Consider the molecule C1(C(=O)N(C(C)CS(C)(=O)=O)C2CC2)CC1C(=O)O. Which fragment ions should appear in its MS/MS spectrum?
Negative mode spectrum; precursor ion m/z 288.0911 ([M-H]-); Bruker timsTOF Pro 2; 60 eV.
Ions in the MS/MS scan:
**Strong [>30%]** 63.9623 [O2S-]	78.9858 [CH3O2S-]
**Medium [5-30%]** 97.0656 [C6H9O-]	124.0787	83.0496	92.9996 [C5HO2-]	77.9791 [CH2O2S-]	92.0511 [C6H6N-]	84.0443 [C4H6NO-]	106.0661 [C7H8N-]	67.0182 [C4H3O-]
